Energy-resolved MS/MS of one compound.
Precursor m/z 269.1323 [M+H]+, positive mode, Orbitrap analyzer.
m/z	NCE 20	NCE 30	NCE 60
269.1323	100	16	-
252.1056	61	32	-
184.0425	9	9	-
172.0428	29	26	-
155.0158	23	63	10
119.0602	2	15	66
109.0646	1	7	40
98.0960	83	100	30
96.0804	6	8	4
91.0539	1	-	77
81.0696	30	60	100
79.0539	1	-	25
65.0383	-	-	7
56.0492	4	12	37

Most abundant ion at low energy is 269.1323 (C13H21N2O2S+); at high energy it is 81.0696 (C6H9+).
1. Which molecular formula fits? C13H20N2O2S
2. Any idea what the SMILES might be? Cc1ccc(S(=O)(=O)NC2CCCCC2N)cc1
